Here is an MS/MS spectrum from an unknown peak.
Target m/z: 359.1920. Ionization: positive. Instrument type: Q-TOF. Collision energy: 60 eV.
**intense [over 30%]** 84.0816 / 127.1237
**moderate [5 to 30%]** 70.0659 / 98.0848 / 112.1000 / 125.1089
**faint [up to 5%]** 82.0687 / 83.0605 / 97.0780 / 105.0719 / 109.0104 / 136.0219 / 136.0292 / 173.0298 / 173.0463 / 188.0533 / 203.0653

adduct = [M+H]+
formula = C19H26N4OS
smiles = CC(C(=O)N1CCCC1c1nc2ccccc2s1)N1CCN(C)CC1
